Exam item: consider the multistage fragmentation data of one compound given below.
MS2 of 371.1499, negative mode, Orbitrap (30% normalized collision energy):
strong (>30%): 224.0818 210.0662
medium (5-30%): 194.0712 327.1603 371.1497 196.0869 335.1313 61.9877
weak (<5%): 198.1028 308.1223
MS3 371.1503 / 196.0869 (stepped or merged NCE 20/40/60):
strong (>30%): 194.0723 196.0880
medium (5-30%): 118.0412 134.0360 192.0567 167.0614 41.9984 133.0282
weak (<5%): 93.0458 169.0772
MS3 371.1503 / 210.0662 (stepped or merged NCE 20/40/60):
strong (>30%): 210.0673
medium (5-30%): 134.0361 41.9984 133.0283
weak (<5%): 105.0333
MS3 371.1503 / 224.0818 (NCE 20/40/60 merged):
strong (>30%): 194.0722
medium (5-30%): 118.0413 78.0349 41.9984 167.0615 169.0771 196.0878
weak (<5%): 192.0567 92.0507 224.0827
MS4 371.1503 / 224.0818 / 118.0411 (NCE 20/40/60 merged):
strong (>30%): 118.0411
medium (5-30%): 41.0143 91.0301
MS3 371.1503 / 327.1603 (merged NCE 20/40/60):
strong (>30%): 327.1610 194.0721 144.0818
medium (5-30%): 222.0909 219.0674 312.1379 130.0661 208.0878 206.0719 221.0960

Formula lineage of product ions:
C22H19N4O2-, minus C10H9NO2 gives C12H10N3-
C22H19N4O2-, minus C10H11NO gives C12H8N3O-
C22H19N4O2-, minus C9H9NO gives C13H10N3O-, minus C7H6O gives C6H4N3-
C22H19N4O2-, minus CO2 gives C21H19N4-
ADDUCT	[M-H]-
FORMULA	C22H20N4O2
SMILES	c1(-n2c(=O)n(CC(=O)Nc3cccc(C)c3C)c3cccnc32)ccccc1
